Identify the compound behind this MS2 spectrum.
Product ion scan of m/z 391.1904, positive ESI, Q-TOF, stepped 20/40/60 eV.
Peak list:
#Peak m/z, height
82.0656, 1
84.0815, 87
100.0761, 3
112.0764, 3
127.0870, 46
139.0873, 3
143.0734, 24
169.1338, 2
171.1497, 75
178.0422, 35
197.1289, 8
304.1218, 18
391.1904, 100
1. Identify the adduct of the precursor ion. [M+H]+
2. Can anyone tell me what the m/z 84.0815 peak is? C5H10N+
3. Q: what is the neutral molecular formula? C20H27ClN4O2
4. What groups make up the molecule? tertiary amine, urea, benzene ring, indole, morpholine, pyrrolidine, aryl chloride
5. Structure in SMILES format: O=C(NCCc1c[nH]c2cc(Cl)ccc12)N1CCCC1CN1CCOCC1
